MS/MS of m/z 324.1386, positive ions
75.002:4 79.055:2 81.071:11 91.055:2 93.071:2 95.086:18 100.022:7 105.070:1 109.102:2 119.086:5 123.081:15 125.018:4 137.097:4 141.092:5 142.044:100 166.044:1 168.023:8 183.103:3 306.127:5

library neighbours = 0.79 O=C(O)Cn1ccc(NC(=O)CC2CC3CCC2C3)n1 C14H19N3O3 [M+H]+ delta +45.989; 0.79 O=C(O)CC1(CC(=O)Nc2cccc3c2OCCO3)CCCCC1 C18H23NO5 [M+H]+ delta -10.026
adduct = [M+H]+
neutral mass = 323.1304
formula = C15H21N3O3S
groups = carboxylic acid, amide
smiles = C1CCCC(CC(=O)O)(CC(=O)Nc2nnc(C3CC3)s2)C1
instrument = Bruker timsTOF Pro 2
collision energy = 40 eV
ccs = 176.9
